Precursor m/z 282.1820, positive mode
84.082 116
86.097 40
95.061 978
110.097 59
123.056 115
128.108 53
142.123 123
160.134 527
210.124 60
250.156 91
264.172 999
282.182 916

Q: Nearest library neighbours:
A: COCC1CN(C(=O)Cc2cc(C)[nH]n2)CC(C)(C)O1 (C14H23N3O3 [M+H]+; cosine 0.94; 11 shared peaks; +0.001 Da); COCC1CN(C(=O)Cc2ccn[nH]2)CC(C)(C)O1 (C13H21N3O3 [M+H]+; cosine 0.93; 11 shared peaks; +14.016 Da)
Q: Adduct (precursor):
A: [M+H]+
Q: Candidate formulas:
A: C14H23N3O3 (+2.8 ppm), C12H28NO4P (-3.1 ppm), C13H28ClNO3 (-3.7 ppm); 11 CHNOPSFCl formulas within 10 ppm
Q: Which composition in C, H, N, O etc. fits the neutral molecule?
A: C14H23N3O3
Q: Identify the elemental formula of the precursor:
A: C14H24N3O3+
Q: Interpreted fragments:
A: 264.172 C14H22N3O2+; 250.156 C13H20N3O2+; 210.124 C10H16N3O2+; 160.134 C8H18NO2+; 142.123 C8H16NO+; 123.056 C6H7N2O+; 95.061 C5H7N2+; 84.082 C5H10N+
Q: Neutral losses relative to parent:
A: H2O (water) to 264.172, CH4O (methanol) to 250.156
Q: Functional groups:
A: amide, methoxy, morpholine, pyrazole
Q: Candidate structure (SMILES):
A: COCC1CN(C(=O)Cc2ccn(C)n2)CC(C)(C)O1
Q: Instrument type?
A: Bruker timsTOF Pro 2
Q: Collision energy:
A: 20/40/60 eV combined
Q: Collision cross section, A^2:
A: 168.6
